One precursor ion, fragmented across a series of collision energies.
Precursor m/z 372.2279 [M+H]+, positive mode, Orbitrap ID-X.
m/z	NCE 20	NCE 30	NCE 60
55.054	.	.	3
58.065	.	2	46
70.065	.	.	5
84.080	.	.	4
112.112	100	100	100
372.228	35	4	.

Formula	C21H29N3O3
Smiles	COc1cccc2cc(C(=O)N3CCN(CC4CCCCN4C)CC3)oc12
